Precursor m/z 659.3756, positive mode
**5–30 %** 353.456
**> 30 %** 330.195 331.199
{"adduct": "[2M+H]+", "formula": "C17H23N5O2", "precursor_ion": "C34H47N10O4+", "instrument": "Bruker timsTOF Pro 2", "collision_energy": "20 eV", "ccs": "260.9"}
